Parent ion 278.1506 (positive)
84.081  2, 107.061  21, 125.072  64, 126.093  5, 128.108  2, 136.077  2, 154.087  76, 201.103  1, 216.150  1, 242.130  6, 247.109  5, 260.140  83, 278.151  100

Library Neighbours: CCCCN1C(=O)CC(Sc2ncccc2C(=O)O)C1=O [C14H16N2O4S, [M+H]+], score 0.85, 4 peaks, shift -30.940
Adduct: [M+H]+
Formula: C14H19N3O3
Neutral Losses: H2O (water) to 260.140; CH5N (methylamine) to 247.109; H4O2 (two waters) to 242.130
Groups: amide; lactam; alcohol; pyridine
Smiles: CN1CCCCC(C(=O)Nc2ncccc2CO)C1=O
Instrument: Bruker timsTOF Pro 2
Collision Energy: 20 eV
Ccs: 162.7
